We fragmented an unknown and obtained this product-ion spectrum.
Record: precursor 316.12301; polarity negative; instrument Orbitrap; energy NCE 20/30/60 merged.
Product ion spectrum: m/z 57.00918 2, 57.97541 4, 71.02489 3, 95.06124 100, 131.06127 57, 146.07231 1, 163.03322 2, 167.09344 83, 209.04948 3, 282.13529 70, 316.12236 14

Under [M-H]-, neutral M equals 316.12301 + 1.0073 = 317.1303 Da.
Within 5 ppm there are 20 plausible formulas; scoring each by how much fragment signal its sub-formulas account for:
C12H17F2N5O3 +1.1 ppm, 77%
C14H21ClFN3O2 -1.1 ppm, 52%
C15H19N5OS -2.3 ppm, 100%
C7H21ClFN9S -3.3 ppm, 98%
C15H16FN5O2 +4.7 ppm, 76%
C7H21ClFN9S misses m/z 71.02489; C15H19N5OS gets it as C2H3N2O-.
The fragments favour C15H19N5OS (-2.3 ppm; RDBE 9).
Interpretation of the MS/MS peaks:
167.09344 C7H11N4O-, loss of C8H7NS
95.06124 C5H7N2-, loss of C10H11N3OS
71.02489 C2H3N2O-, loss of C13H15N3S
57.97541 CNS-, loss of C14H18N4O
The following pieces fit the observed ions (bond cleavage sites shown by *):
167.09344 *NNC(=O)Cn1nc(C)cc1C
95.06124 *n1nc(C)cc1C
71.02489 *CC(=O)NN*
Identified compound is 2-[(3,5-dimethyl-1H-pyrazol-1-yl)acetyl]-N-(3-methylphenyl)hydrazinecarbothioamide; C15H19N5OS; Cc1cccc(NC(=S)NNC(=O)Cn2nc(C)cc2C)c1
